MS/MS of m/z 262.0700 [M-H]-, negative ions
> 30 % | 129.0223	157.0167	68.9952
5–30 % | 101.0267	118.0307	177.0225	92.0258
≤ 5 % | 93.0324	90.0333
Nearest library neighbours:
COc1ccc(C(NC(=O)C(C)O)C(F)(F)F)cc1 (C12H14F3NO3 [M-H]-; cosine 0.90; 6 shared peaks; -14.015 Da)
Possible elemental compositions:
C11H12F3NO3 (+1.3 ppm), C5H13F3N5O2P (+5.2 ppm), C8H13N3O7 (+7.3 ppm), C9H9F4N5 (-8.1 ppm), C6H15F2N3O4S (+8.1 ppm); 22 CHNOPSFCl formulas within 10 ppm
Give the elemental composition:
C11H12F3NO3
Determine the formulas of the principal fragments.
118.0307 C4H5FNO2-, 92.0258 C6H4O-, 68.9952 CF3-
Which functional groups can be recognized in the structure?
amide; alcohol; methoxy; benzene ring; trifluoromethyl
Structure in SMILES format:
COc1ccc(C(NC(=O)CO)C(F)(F)F)cc1
Instrument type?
Bruker timsTOF Pro 2
CE:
60 eV
